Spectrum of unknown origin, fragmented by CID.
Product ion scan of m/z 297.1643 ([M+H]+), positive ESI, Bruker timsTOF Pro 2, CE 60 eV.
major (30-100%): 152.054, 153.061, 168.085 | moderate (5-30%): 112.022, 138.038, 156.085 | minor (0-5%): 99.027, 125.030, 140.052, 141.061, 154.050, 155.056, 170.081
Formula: C15H24N2O2S
Smiles: CC(C)(C)c1csc(CCNC(=O)C2CCOCC2)n1
